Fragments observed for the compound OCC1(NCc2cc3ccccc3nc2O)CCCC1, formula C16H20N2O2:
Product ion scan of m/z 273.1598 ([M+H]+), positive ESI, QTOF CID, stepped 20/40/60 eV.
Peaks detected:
[158.0605(100) 130.0656(45) 273.1604(21) 175.0870(14) 103.0545(10) 115.0546(6) 128.0497(5) 77.0388(4) 81.0700(3)]
